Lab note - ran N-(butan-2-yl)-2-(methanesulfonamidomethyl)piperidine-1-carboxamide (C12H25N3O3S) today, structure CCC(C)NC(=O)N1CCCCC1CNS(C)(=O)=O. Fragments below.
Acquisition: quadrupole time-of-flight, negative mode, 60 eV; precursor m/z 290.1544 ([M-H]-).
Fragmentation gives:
63.963   90, 64.970   76, 78.974   58, 78.986   55, 91.982   100, 93.997   51, 191.086   71
Collision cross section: 169.0
